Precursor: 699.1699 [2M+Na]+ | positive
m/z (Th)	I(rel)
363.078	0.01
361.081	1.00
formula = C16H16F2N2O2S
instrument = Bruker timsTOF Pro 2
collision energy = 40 eV
ccs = 259.7
